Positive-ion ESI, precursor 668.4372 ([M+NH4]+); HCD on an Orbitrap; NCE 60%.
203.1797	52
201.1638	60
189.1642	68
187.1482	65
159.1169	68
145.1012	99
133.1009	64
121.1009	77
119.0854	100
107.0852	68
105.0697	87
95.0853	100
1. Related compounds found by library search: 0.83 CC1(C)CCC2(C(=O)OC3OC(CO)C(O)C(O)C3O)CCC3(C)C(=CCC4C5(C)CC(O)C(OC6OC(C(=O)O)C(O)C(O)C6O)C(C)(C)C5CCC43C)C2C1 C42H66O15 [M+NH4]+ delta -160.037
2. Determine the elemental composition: C36H58O10
3. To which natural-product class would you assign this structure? Terpenoids / Triterpenoids
4. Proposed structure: CC1(C)CCC2(C(=O)OC3OC(CO)C(O)C(O)C3O)CCC3(C)C(=CCC4C5(C)CC(O)C(O)C(C)(CO)C5CCC43C)C2C1
5. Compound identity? Arjunglucoside II
